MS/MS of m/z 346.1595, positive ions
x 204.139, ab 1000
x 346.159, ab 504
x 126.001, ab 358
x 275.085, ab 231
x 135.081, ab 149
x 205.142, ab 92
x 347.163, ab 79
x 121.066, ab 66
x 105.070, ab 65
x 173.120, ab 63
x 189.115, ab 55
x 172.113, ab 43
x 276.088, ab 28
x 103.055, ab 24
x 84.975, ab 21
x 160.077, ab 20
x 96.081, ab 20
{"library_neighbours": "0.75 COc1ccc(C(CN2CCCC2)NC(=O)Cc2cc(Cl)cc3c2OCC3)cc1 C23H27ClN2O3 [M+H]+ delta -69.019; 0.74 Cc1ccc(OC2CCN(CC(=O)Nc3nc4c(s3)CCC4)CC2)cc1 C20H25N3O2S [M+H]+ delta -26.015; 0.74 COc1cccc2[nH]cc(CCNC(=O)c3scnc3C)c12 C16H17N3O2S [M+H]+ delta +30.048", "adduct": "[M+H]+", "formula": "C18H23N3O2S", "fragments": "275.085 C14H15N2O2S+; 204.139 C13H18NO+; 135.081 C9H11O+; 126.001 C5H4NOS+; 121.066 C8H9O+", "groups": "amide; methoxy; tertiary amine; benzene ring; pyrrolidine", "smiles": "COc1ccc(C(CN2CCCC2)NC(=O)c2csnc2C)cc1", "instrument": "Bruker timsTOF Pro 2", "collision_energy": "20/40/60 eV combined", "ccs": "187.3"}
